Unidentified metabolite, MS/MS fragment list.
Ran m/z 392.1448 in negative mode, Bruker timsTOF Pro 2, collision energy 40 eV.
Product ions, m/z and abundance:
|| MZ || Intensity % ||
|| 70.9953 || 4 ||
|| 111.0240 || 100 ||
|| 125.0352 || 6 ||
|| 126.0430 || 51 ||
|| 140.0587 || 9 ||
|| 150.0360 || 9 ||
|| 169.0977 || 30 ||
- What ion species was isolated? [M-H]-
- From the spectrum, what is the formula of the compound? C19H24FN3O3S
- What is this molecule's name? 2-ethyl-2-({2-[(4-fluorophenoxy)methyl]-4-methyl-1,3-thiazol-5-yl}formamido)-3-methylbutanamide
- Predicted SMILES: CCC(NC(=O)c1sc(COc2ccc(F)cc2)nc1C)(C(N)=O)C(C)C
